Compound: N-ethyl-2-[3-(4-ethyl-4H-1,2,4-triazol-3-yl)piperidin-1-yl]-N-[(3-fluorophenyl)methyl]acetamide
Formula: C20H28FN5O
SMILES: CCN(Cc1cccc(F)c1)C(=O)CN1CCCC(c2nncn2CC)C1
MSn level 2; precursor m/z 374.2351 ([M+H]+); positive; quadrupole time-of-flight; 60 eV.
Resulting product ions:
m/z	abundance	Ion
95.061	2
96.056	31
96.082	25	C6H10N+
109.046	10	C7H6F+
120.057	3
122.072	26
124.088	100
149.083	3
150.104	67
164.109	6	C10H14NO+
193.146	12
